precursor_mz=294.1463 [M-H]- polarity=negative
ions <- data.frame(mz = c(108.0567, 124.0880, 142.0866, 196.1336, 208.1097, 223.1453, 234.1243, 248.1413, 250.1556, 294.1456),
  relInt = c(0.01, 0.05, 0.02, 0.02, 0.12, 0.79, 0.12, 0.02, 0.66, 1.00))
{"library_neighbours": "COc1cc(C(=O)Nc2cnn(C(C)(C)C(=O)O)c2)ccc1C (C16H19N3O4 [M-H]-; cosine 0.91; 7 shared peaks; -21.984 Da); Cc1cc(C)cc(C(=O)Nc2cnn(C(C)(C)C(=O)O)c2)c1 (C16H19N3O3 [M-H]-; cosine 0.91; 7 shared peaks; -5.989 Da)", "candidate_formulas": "C14H21N3O4 (+1.3 ppm), C17H20F3N (-4.1 ppm), C8H22N7O3P (+4.8 ppm), C13H26ClNO4 (-4.9 ppm); 19 CHNOPSFCl formulas within 10 ppm", "formula": "C14H21N3O4", "fragments": "250.1556 C13H20N3O2-; 234.1243 C12H16N3O2-; 208.1097 C10H14N3O2-; 124.0880 C6H10N3-", "smiles": "CC1CC(C(=O)Nc2cnn(C(C)(C)C(=O)O)c2)CCO1", "instrument": "Bruker timsTOF Pro 2", "collision_energy": "20 eV", "ccs": "173.2"}
